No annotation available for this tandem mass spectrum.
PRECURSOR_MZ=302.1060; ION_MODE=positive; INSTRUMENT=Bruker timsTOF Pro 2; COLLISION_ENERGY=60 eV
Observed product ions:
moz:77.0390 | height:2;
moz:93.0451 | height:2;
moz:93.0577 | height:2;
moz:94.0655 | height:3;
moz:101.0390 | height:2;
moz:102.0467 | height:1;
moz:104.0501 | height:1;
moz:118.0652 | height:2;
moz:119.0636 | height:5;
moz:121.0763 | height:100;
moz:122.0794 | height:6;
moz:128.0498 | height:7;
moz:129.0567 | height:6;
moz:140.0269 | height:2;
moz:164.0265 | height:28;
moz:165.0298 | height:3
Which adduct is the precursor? [M+H]+
Formula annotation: C16H16ClN3O
Can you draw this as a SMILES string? CCNc1ccc(Cl)cc1C(=O)N1CCc2cnccc21
